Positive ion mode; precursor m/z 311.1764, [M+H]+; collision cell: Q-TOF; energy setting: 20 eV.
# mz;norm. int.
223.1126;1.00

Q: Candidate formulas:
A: C12H22N8S (+1.0 ppm), C18H27ClO2 (-2.7 ppm), C19H22N2O2 (+3.2 ppm), C14H22F4N2O (+7.4 ppm); 26 CHNOPSFCl formulas within 10 ppm
Q: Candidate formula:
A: C19H22N2O2
Q: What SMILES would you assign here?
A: CNCC(=O)NCc1ccc(-c2ccc3c(c2)CCCO3)cc1
